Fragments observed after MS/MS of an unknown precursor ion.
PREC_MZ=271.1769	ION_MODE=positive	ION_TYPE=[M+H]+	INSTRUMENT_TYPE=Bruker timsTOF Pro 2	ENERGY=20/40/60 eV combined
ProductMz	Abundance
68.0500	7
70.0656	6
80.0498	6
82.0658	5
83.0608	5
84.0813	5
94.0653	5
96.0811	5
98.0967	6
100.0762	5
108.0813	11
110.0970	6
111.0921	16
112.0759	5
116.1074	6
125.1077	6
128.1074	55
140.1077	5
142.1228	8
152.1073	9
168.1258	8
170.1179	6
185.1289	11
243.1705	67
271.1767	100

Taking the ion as [M+H]+, the neutral mass is 271.1769 - 1.0073 = 270.1696 Da.
Neutral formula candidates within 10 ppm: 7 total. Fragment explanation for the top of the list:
C12H22N4O3 +1.6 ppm, 100%
C10H24F2N4S +2.4 ppm, 31%
C10H19FN8 -7.6 ppm, 35%
C12H22F4N2 -8.5 ppm, 6%
Top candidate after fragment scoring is C12H22N4O3 at +1.6 ppm with RDBE 4.
Product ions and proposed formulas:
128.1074 C7H14NO+, loss of C5H9N3O2
116.1074 C6H14NO+, loss of C6H9N3O2
112.0759 C6H10NO+, loss of C6H13N3O2
110.0970 C7H12N+, loss of C5H11N3O3
108.0813 C7H10N+, loss of C5H13N3O3
98.0967 C6H12N+, loss of C6H11N3O3
80.0498 C5H6N+, loss of C7H17N3O3
70.0656 C4H8N+, loss of C8H15N3O3
68.0500 C4H6N+, loss of C8H17N3O3
Bond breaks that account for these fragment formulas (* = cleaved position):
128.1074 *CN1CC(C)OC(C)C1
116.1074 *N1CC(C)OC(C)C1
112.0759 *N1CC(C)OC(C)C1
Match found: C12H22N4O3 / CC1CN(Cc2cn(CC(O)CO)nn2)CC(C)O1
